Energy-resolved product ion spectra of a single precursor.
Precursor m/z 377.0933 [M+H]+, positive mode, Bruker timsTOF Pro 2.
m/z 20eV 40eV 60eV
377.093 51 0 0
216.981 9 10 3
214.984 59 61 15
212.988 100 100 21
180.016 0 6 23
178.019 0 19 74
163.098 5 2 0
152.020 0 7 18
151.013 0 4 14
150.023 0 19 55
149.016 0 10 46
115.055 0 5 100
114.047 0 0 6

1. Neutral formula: C18H18Cl2N4O
2. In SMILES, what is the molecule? Clc1cc(Cl)c2c(c1)C=C(CN1CCN(c3cccnn3)CC1)CO2
3. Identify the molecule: 3-{4-[(6,8-dichloro-2H-chromen-3-yl)methyl]piperazin-1-yl}pyridazine
